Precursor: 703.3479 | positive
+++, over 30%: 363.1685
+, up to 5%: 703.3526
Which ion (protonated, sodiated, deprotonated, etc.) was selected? [2M+Na]+
So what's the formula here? C20H24N2O3
Instrument: Bruker timsTOF Pro 2
Energy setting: 20 eV
CCS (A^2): 284.3
